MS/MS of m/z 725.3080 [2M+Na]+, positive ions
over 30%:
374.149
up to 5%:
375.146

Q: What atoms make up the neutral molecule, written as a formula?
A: C20H21N3O3
Q: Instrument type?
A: Bruker timsTOF Pro 2
Q: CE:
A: 20/40/60 eV combined
Q: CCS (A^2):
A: 265.5
